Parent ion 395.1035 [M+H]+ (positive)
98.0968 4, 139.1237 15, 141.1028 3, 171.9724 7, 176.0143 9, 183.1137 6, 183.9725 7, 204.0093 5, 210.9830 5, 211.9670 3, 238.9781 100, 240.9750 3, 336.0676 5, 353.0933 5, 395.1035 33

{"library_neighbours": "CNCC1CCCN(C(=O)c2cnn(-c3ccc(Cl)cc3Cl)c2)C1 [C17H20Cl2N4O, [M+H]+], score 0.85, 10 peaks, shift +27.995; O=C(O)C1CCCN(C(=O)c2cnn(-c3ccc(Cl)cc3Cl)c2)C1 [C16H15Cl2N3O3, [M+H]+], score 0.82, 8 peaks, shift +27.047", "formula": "C18H20Cl2N4O2", "fragments": "336.0676 C16H16Cl2N3O+, 238.9781 C10H5Cl2N2O+, 210.9830 C9H5Cl2N2+, 183.1137 C9H15N2O2+, 139.1237 C8H15N2+", "smiles": "CC(=O)NCC1CCCN(C(=O)c2cnn(-c3ccc(Cl)cc3Cl)c2)C1", "name": "N-({1-[1-(2,4-dichlorophenyl)-1H-pyrazole-4-carbonyl]piperidin-3-yl}methyl)acetamide", "instrument": "Bruker timsTOF Pro 2", "collision_energy": "stepped 20/40/60 eV", "ccs": "195.2"}
